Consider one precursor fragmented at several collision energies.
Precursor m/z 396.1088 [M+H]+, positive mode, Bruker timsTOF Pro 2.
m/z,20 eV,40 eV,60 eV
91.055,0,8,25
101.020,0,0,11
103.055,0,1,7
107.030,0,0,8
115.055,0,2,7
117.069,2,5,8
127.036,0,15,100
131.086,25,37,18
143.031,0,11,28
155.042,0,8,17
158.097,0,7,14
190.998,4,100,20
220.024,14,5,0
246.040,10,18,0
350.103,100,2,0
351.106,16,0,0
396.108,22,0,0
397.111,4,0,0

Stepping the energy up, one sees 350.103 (C18H18F2NO2S+) lose its lead to 127.036 (C7H5F2+).
Main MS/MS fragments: 350.103 C18H18F2NO2S+; 246.040 C10H10F2NO2S+; 220.024 C8H8F2NO2S+; 190.998 C7H5F2O2S+; 131.086 C10H11+; 127.036 C7H5F2+
Determine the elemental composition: C19H19F2NO4S
Molecular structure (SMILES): Cc1ccc(S(=O)(=O)N2CCC(C(=O)O)(c3ccccc3)CC2)c(F)c1F
